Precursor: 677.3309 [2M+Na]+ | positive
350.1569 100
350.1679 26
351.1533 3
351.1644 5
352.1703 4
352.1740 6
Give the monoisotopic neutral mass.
327.1695
Best-fit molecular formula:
C17H21N5O2
State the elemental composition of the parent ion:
C34H42N10NaO4+
Which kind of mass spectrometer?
Bruker timsTOF Pro 2
Which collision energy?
20 eV
Collision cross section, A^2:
245.9
